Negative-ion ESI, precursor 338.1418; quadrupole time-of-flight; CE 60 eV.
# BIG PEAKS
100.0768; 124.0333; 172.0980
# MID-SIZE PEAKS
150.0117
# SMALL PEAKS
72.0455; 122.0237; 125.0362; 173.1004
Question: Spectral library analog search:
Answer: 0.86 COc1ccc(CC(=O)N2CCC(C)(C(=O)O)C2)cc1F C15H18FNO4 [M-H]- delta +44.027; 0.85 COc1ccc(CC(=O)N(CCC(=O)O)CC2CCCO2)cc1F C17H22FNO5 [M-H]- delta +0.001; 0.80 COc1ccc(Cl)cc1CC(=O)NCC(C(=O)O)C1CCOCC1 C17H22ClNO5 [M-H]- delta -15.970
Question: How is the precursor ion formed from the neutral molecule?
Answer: [M-H]-
Question: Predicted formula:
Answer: C17H22FNO5
Question: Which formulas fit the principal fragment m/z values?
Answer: 172.0980 C8H14NO3-; 124.0333 C7H5FO-; 100.0768 C5H10NO-
Question: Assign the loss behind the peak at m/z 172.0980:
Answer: C9H7FO2
Question: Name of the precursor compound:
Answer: 3-[2-(3-fluoro-4-methoxyphenyl)-N-(oxan-4-yl)acetamido]propanoic acid
Question: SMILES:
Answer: C(=O)(Cc1ccc(OC)c(F)c1)N(CCC(=O)O)C1CCOCC1
